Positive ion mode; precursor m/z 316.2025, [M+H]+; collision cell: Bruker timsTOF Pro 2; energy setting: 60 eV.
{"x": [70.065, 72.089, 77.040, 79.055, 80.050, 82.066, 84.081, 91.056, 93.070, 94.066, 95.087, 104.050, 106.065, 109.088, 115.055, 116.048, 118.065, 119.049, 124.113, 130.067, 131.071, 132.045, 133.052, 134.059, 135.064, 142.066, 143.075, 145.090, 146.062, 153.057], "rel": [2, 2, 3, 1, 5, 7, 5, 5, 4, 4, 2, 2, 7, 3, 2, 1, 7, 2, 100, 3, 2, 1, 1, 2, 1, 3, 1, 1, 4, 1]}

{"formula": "C18H25N3O2", "groups": "amide; tertiary amine; benzene ring; pyrrolidine", "smiles": "CNC(=O)c1cccc(NC(=O)C(C2CC2)N2CCCC2)c1C"}
